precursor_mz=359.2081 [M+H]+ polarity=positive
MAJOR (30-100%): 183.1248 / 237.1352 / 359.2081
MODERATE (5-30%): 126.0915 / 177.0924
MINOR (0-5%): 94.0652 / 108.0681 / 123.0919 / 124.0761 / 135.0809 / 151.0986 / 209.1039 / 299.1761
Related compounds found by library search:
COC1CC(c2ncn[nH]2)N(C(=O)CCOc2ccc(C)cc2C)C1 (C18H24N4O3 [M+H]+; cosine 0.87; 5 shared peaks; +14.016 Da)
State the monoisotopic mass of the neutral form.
358.2005
Formulas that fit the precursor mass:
C19H26N4O3 (+0.9 ppm), C14H27ClN8O (+3.3 ppm), C15H32ClFN2O4 (-7.4 ppm); 45 CHNOPSFCl formulas within 10 ppm
So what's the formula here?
C19H26N4O3
Precursor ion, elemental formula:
C19H27N4O3+
Which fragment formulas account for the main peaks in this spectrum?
237.1352 C11H17N4O2+, 183.1248 C8H15N4O+, 177.0924 C11H13O2+, 126.0915 C7H12NO+, 124.0761 C7H10NO+, 108.0681 C6H8N2+
Which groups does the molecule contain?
amide; methoxy; benzene ring; pyrrolidine
Title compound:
3-(2,3-dimethylphenoxy)-1-[(3S,4S)-3-methoxy-4-(1-methyl-1H-1,2,3-triazol-4-yl)pyrrolidin-1-yl]propan-1-one
Give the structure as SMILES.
COC1CN(C(=O)CCOc2cccc(C)c2C)CC1c1cn(C)nn1
Instrument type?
Bruker timsTOF Pro 2
Energy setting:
20 eV
Collision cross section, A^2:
190.0
